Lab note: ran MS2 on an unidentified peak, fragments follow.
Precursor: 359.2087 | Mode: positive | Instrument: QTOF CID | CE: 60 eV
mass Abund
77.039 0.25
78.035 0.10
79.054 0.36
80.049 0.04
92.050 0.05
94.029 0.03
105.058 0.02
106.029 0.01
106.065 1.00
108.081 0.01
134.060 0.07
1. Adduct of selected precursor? [M+H]+
2. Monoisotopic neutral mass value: 358.2005
3. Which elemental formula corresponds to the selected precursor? C19H27N4O3+
4. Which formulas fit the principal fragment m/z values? 106.065 C7H8N+, 79.054 C6H7+, 77.039 C6H5+
5. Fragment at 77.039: C6H5+
6. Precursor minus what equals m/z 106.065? C12H19N3O3
7. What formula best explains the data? C19H26N4O3
8. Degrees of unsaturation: 9
9. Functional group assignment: amide
10. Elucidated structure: CC(C)c1noc(C(NC(=O)c2cccn2C2CC2)C2CCOCC2)n1
11. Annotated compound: 1-cyclopropyl-N-[(oxan-4-yl)[3-(propan-2-yl)-1,2,4-oxadiazol-5-yl]methyl]-1H-pyrrole-2-carboxamide
